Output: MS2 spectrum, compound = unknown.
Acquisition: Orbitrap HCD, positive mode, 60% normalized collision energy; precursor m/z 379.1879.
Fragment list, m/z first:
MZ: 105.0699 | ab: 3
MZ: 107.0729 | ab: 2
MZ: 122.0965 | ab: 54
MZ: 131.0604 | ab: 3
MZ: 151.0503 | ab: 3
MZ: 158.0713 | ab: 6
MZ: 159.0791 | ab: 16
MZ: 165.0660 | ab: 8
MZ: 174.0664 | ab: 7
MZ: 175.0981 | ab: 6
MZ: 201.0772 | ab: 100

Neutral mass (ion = [M+H]+): 379.1879 - 1.0073 = 378.1806 Da.
Accurate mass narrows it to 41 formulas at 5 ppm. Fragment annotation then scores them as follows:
C20H22N6O2 +0.5 ppm, 100%
C17H23FN6O3 -2.5 ppm, 100%
C18H27N4O3P -3.8 ppm, 100%
Parsimony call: C20H22N6O2 (+0.5 ppm, RDBE 13) beats C17H23FN6O3, which covers the fragments equally but needs more heteroatom kinds.
Candidate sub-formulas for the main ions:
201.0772 C10H9N4O+, loss of C10H14N2O
175.0981 C9H11N4+, loss of C11H12N2O2
174.0664 C9H8N3O+, loss of C11H15N3O
159.0791 C9H9N3+, loss of C11H14N3O2
158.0713 C9H8N3+, loss of C11H15N3O2
122.0965 C8H12N+, loss of C12H11N5O2
105.0699 C8H9+, loss of C12H14N6O2
Fragments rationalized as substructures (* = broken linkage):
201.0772 *C(=O)NCc1ccnc(-n2ccnc2)c1
175.0981 *NCc1ccnc(-n2ccnc2)c1
159.0791 *Cc1ccnc(-n2ccnc2)c1
158.0713 *Cc1ccnc(-n2ccnc2)c1
Match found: C20H22N6O2 / Cc1cccc(C)c1NC(=O)CNC(=O)NCc1ccnc(-n2ccnc2)c1
